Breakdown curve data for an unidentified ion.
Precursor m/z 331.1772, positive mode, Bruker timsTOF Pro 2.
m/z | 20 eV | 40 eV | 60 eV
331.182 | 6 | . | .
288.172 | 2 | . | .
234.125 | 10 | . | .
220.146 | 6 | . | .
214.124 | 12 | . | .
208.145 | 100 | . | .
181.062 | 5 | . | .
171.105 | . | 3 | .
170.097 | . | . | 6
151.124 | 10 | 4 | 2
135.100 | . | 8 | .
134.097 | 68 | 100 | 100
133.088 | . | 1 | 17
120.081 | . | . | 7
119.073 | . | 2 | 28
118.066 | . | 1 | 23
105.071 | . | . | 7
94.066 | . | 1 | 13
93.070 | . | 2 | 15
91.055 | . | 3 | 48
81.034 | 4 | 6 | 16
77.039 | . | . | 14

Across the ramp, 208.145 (C11H18N3O+) is the base peak at the low end and 134.097 (C9H12N+) at the high end.
ADDUCT	[M+H]+
FRAGMENTS	234.125 C12H16N3O2+, 208.145 C11H18N3O+, 151.124 C9H15N2+, 134.097 C9H12N+, 119.073 C8H9N+, 118.066 C8H8N+, 93.070 C7H9+, 91.055 C7H7+
FORMULA	C17H22N4O3
SMILES	CN(C)c1cccc(CNC(=O)CNC(=O)NCc2ccco2)c1
